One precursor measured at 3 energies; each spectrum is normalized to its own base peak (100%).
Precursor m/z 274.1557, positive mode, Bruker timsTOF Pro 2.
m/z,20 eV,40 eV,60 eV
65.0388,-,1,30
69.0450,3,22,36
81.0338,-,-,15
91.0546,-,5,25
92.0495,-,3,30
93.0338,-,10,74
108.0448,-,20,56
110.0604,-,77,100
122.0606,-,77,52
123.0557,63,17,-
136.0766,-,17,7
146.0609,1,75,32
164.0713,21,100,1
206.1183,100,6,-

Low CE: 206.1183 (C12H16NO2+) most intense. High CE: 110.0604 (C6H8NO+) most intense.
Name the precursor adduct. [M+H]+
Best-fit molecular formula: C15H19N3O2
Tentative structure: CC(C)Oc1ccc(NC(=O)CCn2cccn2)cc1
